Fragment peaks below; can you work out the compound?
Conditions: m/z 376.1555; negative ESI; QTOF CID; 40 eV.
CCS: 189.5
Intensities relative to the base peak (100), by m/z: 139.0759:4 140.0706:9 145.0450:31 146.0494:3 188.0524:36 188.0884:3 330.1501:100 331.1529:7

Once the [M+HCOO]- adduct is accounted for, M = 376.1555 - 44.9982 = 331.1573 Da.
Taking C19H22FNO3 from the 44 candidates at 10 ppm (-3.2 ppm error, RDBE 9).
Which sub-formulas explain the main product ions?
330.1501 C19H21FNO3-, loss of formic acid from the adduct (CH2O2)
188.0524 C11H7FNO-, loss of C9H16O4
145.0450 C10H6F-, loss of C10H17NO5
140.0706 C7H10NO2-, loss of C13H13FO3
139.0759 C8H11O2-, loss of C12H12FNO3
Give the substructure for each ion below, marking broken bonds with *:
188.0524 *NC(=O)c1ccc(F)c2ccccc12
145.0450 *c1ccc(F)c2ccccc12
140.0706 *C(=O)NC(*)C1CCOCC1
Note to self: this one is c1ccc2c(F)ccc(C(=O)NC(CCO)C3CCOCC3)c2c1, C19H22FNO3.
